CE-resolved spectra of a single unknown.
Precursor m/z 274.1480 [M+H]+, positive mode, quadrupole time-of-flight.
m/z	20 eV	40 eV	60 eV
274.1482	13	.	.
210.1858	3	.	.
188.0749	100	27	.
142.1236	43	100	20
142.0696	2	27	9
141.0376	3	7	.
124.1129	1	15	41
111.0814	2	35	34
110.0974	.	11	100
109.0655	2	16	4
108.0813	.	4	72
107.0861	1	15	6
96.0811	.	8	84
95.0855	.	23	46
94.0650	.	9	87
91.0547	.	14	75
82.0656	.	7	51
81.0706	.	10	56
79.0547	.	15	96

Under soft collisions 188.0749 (C8H14NO2S+) leads; under hard collisions 110.0974 (C7H12N+) leads.
Fragments	188.0749 C8H14NO2S+; 142.1236 C8H16NO+; 142.0696 C7H12NS+; 124.1129 C8H14N+; 111.0814 C7H11O+; 110.0974 C7H12N+; 109.0655 C7H9O+; 108.0813 C7H10N+
Formula	C13H23NO3S
Smiles	CC1(C)CN(S(=O)(=O)CC2CCC2)C2COCC21
